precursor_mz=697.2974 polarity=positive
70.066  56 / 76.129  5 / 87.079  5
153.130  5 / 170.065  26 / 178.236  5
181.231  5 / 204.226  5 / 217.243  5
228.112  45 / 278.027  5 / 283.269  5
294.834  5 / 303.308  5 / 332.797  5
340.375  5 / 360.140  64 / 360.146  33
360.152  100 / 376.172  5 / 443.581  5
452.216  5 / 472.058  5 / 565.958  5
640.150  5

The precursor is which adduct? [2M+Na]+
Give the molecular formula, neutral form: C18H19N5O2
Top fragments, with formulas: 228.112 C13H14N3O+; 70.066 C4H8N+
Predicted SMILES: O=C(Cc1n[nH]c2ccccc12)N1CCCC1c1noc(C2CC2)n1
Which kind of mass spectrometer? Bruker timsTOF Pro 2
Energy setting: 60 eV
CCS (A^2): 294.4
